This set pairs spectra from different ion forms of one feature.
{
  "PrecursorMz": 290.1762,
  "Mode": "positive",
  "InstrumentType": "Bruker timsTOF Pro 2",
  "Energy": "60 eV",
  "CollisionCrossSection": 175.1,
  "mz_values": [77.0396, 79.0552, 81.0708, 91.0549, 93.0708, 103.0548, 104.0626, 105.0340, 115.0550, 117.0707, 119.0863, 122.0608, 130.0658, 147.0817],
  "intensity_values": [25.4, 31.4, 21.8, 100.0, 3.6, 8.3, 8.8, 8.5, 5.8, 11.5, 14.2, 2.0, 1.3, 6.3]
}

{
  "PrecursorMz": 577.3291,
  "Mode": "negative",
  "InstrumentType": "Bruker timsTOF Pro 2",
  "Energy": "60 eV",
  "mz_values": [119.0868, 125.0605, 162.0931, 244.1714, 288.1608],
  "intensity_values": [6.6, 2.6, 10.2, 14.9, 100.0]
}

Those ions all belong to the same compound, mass 289.1689 from 290.1762 as [M+H]+; 289.1682 from 577.3291 as [2M-H]-.
Formula: C17H23NO3
Fragments: from the [2M-H]- precursor, 288.1608 C17H22NO3-; 244.1714 C16H22NO-; 162.0931 C10H12NO-; 119.0868 C9H11-
Smiles: CC(C)c1cccc(C(=O)NC2CCC(C(=O)O)CC2)c1
